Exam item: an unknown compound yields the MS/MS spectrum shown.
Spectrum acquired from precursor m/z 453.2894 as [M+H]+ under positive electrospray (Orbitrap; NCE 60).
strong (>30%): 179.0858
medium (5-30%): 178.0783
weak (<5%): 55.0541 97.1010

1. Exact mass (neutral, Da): 452.2828
2. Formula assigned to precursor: C31H37N2O+
3. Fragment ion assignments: 179.0858 C14H11+; 178.0783 C14H10+
4. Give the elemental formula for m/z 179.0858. C14H11+
5. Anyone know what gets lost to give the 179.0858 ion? C17H26N2O
6. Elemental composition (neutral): C31H36N2O
7. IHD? 15
8. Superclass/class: Benzenoids / Fluorenes
9. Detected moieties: urea, benzene ring
10. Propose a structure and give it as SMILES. Cc1cc(C)c(NC(=O)N(Cc2ccc3c(c2)Cc2ccccc2-3)C2CCCCCC2)c(C)c1
